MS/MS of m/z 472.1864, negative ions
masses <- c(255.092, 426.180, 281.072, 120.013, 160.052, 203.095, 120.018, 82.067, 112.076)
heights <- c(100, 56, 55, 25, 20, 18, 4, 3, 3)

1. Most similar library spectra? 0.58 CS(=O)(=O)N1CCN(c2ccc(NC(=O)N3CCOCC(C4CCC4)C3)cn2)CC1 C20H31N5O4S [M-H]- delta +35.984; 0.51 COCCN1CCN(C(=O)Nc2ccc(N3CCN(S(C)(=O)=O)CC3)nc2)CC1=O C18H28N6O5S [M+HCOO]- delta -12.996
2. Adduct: [M+HCOO]-
3. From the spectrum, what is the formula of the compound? C18H29N5O5S
4. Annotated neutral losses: CH2O2 (formic acid from the adduct) to 426.180
5. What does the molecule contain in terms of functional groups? methoxy, sulfonamide, urea, pyridine, piperazine, morpholine
6. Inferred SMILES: COCCC1COCCN1C(=O)Nc1ccc(N2CCN(S(C)(=O)=O)CC2)nc1
7. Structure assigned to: N-[6-(4-methanesulfonylpiperazin-1-yl)pyridin-3-yl]-3-(2-methoxyethyl)morpholine-4-carboxamide
8. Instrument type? Bruker timsTOF Pro 2
9. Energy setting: 40 eV
10. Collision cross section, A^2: 291.8
